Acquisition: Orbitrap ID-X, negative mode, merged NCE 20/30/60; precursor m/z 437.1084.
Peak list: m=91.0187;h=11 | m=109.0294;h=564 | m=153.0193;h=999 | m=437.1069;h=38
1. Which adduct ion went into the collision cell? [M-H]-
2. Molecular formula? C20H22O11
3. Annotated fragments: 153.0193 C7H5O4-; 109.0294 C6H5O2-
4. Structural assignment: O=C(OCc1ccc(OC2OC(CO)C(O)C(O)C2O)c(O)c1)c1ccc(O)c(O)c1
5. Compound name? Oreganol
